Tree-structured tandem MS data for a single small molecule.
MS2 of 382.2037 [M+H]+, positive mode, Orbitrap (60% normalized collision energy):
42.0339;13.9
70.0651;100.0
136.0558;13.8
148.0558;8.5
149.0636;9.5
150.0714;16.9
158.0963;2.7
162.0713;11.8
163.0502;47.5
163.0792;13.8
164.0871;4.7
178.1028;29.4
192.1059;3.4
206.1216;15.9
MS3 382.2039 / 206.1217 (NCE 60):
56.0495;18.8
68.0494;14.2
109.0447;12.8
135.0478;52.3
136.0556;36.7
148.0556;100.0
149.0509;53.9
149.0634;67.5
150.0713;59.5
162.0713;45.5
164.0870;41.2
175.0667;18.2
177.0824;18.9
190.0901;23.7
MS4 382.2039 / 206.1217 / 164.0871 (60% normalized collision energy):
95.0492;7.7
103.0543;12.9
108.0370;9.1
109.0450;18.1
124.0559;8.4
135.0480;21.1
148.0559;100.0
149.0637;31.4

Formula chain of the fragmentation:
C21H25FN5O+, minus C9H10N3O gives C12H15FN2+, minus C2H4N gives C10H11FN+
Determine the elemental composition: C21H24FN5O. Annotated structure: CC(NC(=O)c1cn2ccccc2n1)c1cc(F)ccc1N1CCN(C)CC1.
